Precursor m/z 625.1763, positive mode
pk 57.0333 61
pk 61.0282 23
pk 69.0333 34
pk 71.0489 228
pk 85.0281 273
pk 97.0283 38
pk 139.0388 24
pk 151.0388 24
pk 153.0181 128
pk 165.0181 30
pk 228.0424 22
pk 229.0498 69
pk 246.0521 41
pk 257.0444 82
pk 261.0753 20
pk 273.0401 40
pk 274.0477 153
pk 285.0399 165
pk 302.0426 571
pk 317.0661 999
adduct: [M+H]+
formula: C28H32O16
diagnostic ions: 153.0181 = flavonoid A-ring RDA ion (1,3A+)
rdbe: 13
class: Phenylpropanoids and polyketides > Flavonoids > Flavonoid glycosides
np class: Shikimates and Phenylpropanoids / Flavonoids / Flavonols
smiles: COc1cc(-c2oc3cc(O)cc(O)c3c(=O)c2OC2OC(COC3OC(C)C(O)C(O)C3O)C(O)C(O)C2O)ccc1O
reported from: Calendula officinalis, Ginkgo biloba, Artemisia capillaris, Nitraria retusa, among others
instrument: Orbitrap ID-X
collision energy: 60% (normalized)
